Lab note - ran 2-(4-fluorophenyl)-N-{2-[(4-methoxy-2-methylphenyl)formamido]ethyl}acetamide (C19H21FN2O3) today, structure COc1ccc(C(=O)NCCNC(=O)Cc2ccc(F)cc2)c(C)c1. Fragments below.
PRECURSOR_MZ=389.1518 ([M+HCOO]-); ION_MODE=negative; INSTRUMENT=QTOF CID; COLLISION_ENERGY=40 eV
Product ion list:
207.1141:100[C11H15N2O2-] 109.0455:16[C7H6F-] 121.0663:9[C8H9O-] 135.0247:6[C8H4FO-] 85.0398:4[C3H5N2O-] 109.0500:2
